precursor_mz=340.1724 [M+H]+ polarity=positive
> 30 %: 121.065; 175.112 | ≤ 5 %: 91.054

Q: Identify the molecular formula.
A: C18H23F2NO3
Q: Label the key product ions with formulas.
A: 175.112 C12H15O+; 121.065 C8H9O+; 91.054 C7H7+
Q: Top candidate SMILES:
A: COc1cccc(C2(C(=O)N3CCC(OC(F)F)C3)CCCC2)c1
Q: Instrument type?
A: Bruker timsTOF Pro 2
Q: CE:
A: 40 eV
Q: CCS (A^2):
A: 175.3
